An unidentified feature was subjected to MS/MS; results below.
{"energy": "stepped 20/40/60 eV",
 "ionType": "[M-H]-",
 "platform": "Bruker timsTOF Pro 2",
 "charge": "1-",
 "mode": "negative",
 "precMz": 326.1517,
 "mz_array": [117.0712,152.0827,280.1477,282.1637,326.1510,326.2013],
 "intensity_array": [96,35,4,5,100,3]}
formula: C18H21N3O3
smiles: Cc1nn(C)c(C)c1C(=O)N1CC(C(=O)O)C(c2ccccc2)C1
